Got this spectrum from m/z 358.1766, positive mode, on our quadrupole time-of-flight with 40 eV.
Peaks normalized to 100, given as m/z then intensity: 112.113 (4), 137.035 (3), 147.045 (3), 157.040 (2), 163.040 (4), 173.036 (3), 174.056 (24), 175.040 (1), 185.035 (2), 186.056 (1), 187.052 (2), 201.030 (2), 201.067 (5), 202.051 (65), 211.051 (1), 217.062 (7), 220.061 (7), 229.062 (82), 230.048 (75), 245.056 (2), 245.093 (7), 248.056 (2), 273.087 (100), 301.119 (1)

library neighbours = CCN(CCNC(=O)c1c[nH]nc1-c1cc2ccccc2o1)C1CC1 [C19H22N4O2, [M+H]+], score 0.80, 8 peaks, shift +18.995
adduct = [M+H]+
neutral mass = 357.1689
candidate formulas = C14H26F3N3O2S (-1.3 ppm), C19H23N3O4 (+1.3 ppm), C20H19N7 (-2.4 ppm); 55 CHNOPSFCl formulas within 10 ppm
formula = C19H23N3O4
smiles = CCN(CCNC(=O)c1ncoc1-c1ccc2c(c1)OCCO2)C1CC1
